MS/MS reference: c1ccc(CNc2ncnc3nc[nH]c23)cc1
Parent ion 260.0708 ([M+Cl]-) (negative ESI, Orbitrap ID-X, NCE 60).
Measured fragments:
short (≤ 5 %) | 117.0202 [C5HN4-]
medium (5–30 %) | 106.0280; 132.0311 [C5H2N5-]
tall (> 30 %) | 133.0389 [C5H3N5-]
